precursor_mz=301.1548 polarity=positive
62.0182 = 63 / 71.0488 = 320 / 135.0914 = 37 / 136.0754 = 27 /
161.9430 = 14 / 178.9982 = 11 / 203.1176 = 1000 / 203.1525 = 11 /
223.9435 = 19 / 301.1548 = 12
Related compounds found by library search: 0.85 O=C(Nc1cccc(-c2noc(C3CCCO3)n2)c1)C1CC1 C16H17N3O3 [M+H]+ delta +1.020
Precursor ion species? [M+H]+
Theoretical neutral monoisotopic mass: 300.1474
Formula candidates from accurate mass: C17H20N2O3 (+0.4 ppm), C10H26ClN4O2P (-2.2 ppm), C13H24F3O2P (+3.1 ppm), C14H21FN2O4 (-3.4 ppm), C12H20F4N2O2 (+4.8 ppm); 16 CHNOPSFCl formulas within 5 ppm
Proposed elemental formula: C17H20N2O3
Composition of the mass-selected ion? C17H21N2O3+
What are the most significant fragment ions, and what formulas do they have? 203.1176 C12H15N2O+; 135.0914 C8H11N2+; 71.0488 C4H7O+
Compound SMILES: c1cc2c(cc1NC(=O)C1CC1)N(C(=O)C1CCCO1)CC2
Instrument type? Orbitrap ID-X
Collision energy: 30% (normalized)
